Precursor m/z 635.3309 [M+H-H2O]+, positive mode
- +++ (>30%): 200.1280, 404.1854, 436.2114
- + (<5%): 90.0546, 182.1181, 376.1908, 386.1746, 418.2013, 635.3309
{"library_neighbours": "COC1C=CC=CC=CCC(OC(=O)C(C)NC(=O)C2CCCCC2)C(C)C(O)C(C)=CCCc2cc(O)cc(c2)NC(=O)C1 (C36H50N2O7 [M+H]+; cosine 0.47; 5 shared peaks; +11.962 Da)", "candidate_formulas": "C35H49ClN6O2S (+2.4 ppm), C30H46F6N6OS (-2.5 ppm), C36H48N2O9 (-2.7 ppm); 288 CHNOPSFCl formulas within 5 ppm", "formula": "C36H48N2O9", "class": "Organic acids and derivatives / Carboxylic acids and derivatives", "smiles": "COC1C=CC=CC=CCC(OC(=O)C(C)NC(=O)C2CCCCC2)C(C)C(O)C(C)=CCCC2=C(O)C(=O)C=C(NC(=O)C1)C2=O", "name": "Hydroxymycotrienin A", "instrument": "Orbitrap ID-X", "collision_energy": "15% (normalized)"}
